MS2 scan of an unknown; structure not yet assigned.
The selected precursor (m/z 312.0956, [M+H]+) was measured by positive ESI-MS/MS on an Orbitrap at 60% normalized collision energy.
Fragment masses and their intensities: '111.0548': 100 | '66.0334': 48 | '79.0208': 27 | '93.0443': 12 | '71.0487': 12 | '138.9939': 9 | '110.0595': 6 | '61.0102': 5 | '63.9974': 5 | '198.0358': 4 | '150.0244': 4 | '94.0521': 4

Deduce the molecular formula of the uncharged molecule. C14H12F3N3O2
Enter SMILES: COc1ccc(C(F)(F)F)cc1NC(=O)c1cncc(C)n1
